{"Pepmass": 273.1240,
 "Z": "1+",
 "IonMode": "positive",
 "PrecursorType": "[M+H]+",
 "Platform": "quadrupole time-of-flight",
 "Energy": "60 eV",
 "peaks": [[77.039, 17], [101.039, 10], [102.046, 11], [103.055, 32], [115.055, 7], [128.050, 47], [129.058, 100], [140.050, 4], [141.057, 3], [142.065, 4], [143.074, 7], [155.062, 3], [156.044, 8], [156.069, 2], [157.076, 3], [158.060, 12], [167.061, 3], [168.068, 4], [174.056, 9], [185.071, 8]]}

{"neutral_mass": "272.1161", "precursor_ion": "C15H17N2O3+", "fragments": "185.071 C11H9N2O+, 168.068 C11H8N2+, 158.060 C10H8NO+, 156.044 C10H6NO+, 140.050 C10H6N+, 129.058 C9H7N+, 128.050 C9H6N+, 77.039 C6H5+", "neutral_losses": "C4H8O2 (C4H8O2) to 185.071", "diagnostic_ions": "77.039 = phenyl", "formula": "C15H16N2O3", "rdbe": "9", "groups": "carboxylic acid, amide, benzene ring, pyridine", "smiles": "CCCN(CC(=O)O)C(=O)c1cccc2ccncc12", "name": "2-[1-(isoquinolin-8-yl)-N-propylformamido]acetic acid"}
